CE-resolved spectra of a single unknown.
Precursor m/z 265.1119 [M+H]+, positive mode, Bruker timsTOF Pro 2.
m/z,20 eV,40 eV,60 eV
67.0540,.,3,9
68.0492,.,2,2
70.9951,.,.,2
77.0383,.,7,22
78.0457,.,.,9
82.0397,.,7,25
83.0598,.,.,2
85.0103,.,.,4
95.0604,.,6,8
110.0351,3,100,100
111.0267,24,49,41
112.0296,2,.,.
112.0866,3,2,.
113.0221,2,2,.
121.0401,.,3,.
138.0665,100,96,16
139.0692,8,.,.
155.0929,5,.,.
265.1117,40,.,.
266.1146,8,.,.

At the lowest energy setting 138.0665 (C6H8N3O+) is the base peak; at the highest, 110.0351 (C4H4N3O+) is.
Assigned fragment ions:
138.0665 C6H8N3O+, 111.0267 C6H7S+, 110.0351 C4H4N3O+, 82.0397 C3H4N3+
Give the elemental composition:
C12H16N4OS
Q: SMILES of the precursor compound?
CCn1cc(NC(=O)NC(C)c2cccs2)cn1
Compound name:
3-(1-ethyl-1H-pyrazol-4-yl)-1-[1-(thiophen-2-yl)ethyl]urea
